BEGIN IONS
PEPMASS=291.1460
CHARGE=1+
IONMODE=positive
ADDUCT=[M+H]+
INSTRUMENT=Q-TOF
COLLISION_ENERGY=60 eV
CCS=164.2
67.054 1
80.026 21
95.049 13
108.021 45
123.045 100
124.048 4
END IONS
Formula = C14H18N4O3
Smiles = CCc1occc1C(=O)N1CCCC(c2nnc(N)o2)C1
Name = 5-[1-(2-ethylfuran-3-carbonyl)piperidin-3-yl]-1,3,4-oxadiazol-2-amine
